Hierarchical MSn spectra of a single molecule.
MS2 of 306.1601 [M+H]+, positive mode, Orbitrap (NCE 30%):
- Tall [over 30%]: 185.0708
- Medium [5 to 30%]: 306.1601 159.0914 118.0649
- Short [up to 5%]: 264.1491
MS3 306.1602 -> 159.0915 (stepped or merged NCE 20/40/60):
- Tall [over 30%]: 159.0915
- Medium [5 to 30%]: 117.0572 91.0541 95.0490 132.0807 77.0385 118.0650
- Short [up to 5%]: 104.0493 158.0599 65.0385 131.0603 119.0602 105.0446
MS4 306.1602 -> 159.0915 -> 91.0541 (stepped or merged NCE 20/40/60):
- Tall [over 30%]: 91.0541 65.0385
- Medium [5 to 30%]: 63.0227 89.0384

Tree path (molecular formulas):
C19H20N3O+ -(C9H9NO)-> C10H11N2+ -(C3H4N2)-> C7H7+
FORMULA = C19H19N3O
SMILES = CCc1ccccc1NC(=O)c1cnn(-c2ccccc2)c1C
